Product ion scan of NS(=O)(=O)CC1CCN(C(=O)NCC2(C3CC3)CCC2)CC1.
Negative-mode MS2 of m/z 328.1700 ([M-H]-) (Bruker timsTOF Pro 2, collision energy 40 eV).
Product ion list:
177.0710 | 100; 79.9796 | 38; 78.9730 | 13; 178.0631 | 10
